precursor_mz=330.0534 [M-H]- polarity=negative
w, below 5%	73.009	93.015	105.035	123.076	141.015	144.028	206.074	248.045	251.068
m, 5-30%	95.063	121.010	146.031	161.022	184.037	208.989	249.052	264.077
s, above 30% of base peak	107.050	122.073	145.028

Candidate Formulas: C13H12F3N3O2S (+1.3 ppm), C8H16ClFN5O4P (-1.7 ppm), C11H20ClFNO3PS (+9.9 ppm); 83 CHNOPSFCl formulas within 10 ppm
Formula: C13H12F3N3O2S
Fragments: 208.989 C7H4F3O2S-, 145.028 C7H4F3-, 122.073 C6H8N3-
Rdbe: 8
Smiles: CCc1ncc(NS(=O)(=O)c2cccc(C(F)(F)F)c2)cn1
Instrument: Bruker timsTOF Pro 2
Collision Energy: 60 eV
Ccs: 168.4
